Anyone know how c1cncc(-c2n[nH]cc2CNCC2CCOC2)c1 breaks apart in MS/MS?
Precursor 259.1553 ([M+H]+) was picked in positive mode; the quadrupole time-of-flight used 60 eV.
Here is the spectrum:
strong (>30%): 77.0392 103.0549 104.0501 117.0579 118.0531 [C7H6N2+] 130.0657 131.0613 [C8H7N2+] 158.0718 [C9H8N3+]
medium (5-30%): 78.0345 [C5H4N+] 114.0342 141.0452 [C9H5N2+] 157.0638
CCS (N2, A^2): 155.4
